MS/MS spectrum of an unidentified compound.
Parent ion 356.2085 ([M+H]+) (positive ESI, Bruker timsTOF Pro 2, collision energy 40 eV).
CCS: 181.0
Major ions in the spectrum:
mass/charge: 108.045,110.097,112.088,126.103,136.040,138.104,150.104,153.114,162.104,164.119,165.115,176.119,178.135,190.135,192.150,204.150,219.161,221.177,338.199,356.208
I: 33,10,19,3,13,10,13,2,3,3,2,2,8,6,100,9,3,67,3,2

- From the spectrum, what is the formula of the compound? C19H25N5O2
- RDBE: 10
- Compound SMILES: CC(C)c1n[nH]c(C2CN(C(=O)Cc3ccc(=O)[nH]c3)CC2C2CC2)n1
